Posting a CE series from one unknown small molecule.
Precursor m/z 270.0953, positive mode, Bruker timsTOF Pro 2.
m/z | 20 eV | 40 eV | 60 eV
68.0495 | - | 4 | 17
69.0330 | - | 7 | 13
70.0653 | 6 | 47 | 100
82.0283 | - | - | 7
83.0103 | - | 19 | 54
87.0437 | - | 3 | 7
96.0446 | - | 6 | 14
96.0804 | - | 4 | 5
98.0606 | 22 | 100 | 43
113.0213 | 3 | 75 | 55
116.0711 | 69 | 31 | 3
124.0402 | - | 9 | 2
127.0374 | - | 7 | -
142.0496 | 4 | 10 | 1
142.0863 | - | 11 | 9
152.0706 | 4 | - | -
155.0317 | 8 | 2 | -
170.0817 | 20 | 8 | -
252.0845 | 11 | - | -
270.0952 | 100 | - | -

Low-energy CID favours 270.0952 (C10H15F3NO4+), whereas high-energy CID favours 70.0653 (C4H8N+).
{"adduct": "[M+H]+", "fragments": "252.0845 C10H13F3NO3+; 170.0817 C8H12NO3+; 142.0863 C7H12NO2+; 142.0496 C6H8NO3+; 116.0711 C5H10NO2+; 113.0213 C3H4F3O+; 98.0606 C5H8NO+; 96.0446 C5H6NO+", "formula": "C10H14F3NO4", "smiles": "O=C(O)C1CCN(C(=O)CCOCC(F)(F)F)C1"}
